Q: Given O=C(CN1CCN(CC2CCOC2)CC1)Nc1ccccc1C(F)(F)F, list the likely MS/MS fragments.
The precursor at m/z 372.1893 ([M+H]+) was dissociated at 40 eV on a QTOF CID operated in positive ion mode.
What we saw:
S, above 30% of base peak: 183.150, 113.108, 98.084
M, 5-30%: 372.189, 168.126, 128.107, 111.092, 97.076, 70.065
W, below 5%: 153.139, 140.107, 83.049
Collision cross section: 182.1
